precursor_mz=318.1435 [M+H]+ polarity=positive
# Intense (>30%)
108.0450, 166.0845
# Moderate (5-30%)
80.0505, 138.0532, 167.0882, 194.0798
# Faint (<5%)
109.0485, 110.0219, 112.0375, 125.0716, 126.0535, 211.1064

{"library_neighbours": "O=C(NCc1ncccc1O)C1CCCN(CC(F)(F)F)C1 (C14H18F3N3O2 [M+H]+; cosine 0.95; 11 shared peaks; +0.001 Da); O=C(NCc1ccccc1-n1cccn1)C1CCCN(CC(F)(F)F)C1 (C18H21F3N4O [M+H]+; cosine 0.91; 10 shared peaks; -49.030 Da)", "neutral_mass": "317.1351", "candidate_formulas": "C14H18F3N3O2 (+3.5 ppm), C9H19N9O2S (-6.4 ppm), C10H25FN3O3PS (+7.6 ppm), C9H21F2N5O3S (+9.2 ppm); 40 CHNOPSFCl formulas within 10 ppm", "formula": "C14H18F3N3O2", "fragments": "194.0798 C8H11F3NO+, 166.0845 C7H11F3N+, 138.0532 C5H7F3N+, 126.0535 C4H7F3N+, 110.0219 C3H3F3N+", "smiles": "O=C(NCc1ccc(O)nc1)C1CCCN(CC(F)(F)F)C1", "instrument": "Bruker timsTOF Pro 2", "collision_energy": "40 eV", "ccs": "171.4"}
